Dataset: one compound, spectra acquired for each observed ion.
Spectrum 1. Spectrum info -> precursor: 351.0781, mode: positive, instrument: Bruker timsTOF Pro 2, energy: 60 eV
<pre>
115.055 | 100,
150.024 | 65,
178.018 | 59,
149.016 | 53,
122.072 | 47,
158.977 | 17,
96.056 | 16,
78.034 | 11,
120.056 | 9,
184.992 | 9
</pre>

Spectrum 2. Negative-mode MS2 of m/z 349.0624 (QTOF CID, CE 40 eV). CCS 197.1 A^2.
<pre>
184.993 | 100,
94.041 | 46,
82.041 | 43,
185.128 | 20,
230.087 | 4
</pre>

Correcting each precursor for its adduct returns 350.0708 from 351.0781 as [M+H]+, 350.0697 from 349.0624 as [M-H]-.
Question: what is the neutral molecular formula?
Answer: C16H16Cl2N4O
Question: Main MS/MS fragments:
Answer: from the [M+H]+ precursor, 158.977 C7H5Cl2+, 150.024 C9H7Cl+, 149.016 C9H6Cl+, 122.072 C6H8N3+, 115.055 C9H7+
Question: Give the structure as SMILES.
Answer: O=C(NC1CCc2ncnn2C1)C1CC1c1cc(Cl)cc(Cl)c1
